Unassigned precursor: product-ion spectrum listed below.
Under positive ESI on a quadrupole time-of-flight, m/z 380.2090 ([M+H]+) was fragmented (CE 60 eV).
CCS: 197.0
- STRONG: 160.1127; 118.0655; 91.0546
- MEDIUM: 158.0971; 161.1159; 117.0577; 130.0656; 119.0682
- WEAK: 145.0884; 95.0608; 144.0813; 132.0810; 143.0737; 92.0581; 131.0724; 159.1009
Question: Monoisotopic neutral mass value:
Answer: 379.2008
Question: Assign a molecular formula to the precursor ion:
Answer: C21H26N5O2+
Question: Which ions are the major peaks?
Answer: 160.1127 C11H14N+; 158.0971 C11H12N+; 145.0884 C10H11N+; 130.0656 C9H8N+; 118.0655 C8H8N+; 117.0577 C8H7N+; 95.0608 C5H7N2+; 91.0546 C7H7+
Question: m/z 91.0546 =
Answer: C7H7+
Question: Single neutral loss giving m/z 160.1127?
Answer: C10H12N4O2
Question: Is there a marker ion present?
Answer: 91.0546 = benzyl/tropylium
Question: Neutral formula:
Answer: C21H25N5O2
Question: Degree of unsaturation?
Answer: 12
Question: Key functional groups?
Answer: amide, aniline nitrogen, benzene ring, pyrrolidine, pyrazole
Question: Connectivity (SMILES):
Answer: n1cc(C)cn1Cc1cc(C(=O)N(C)Cc2ccccc2N2CCCC2)no1
